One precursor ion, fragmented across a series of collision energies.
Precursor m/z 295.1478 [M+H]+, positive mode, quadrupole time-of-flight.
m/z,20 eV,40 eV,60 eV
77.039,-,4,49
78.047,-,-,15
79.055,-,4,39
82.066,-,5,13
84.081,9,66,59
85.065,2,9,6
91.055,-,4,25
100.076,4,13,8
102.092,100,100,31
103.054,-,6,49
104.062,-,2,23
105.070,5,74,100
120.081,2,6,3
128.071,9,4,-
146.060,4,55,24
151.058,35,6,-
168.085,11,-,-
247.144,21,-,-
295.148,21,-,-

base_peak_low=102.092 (C5H12NO+); base_peak_high=105.070 (C8H9+)
Question: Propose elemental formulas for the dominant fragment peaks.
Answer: 247.144 C14H19N2O2+; 168.085 C9H14NS+; 151.058 C9H11S+; 146.060 C9H8NO+; 105.070 C8H9+; 104.062 C8H8+; 103.054 C8H7+; 102.092 C5H12NO+
Question: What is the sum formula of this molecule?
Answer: C15H22N2O2S
Question: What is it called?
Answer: (2S)-2-(hydroxymethyl)-N-({3-[(methylsulfanyl)methyl]phenyl}methyl)pyrrolidine-1-carboxamide
Question: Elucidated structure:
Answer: CSCc1cccc(CNC(=O)N2CCCC2CO)c1
